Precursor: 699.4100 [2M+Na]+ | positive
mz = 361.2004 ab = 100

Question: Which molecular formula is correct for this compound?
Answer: C20H26N4O
Question: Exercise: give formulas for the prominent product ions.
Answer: 361.2004 C20H26N4NaO+
Question: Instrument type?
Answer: Bruker timsTOF Pro 2
Question: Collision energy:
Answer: 60 eV
Question: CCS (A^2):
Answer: 276.0
